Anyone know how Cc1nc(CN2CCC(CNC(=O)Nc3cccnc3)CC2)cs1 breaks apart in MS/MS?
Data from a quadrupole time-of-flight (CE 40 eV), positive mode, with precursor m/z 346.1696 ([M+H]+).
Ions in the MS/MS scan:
70.995 [12.5], 95.061 [8.8], 112.022 [100.0], 121.040 [94.5], 126.128 [6.4], 209.111 [27.9], 252.116 [16.7]
Ion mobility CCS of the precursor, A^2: 190.9
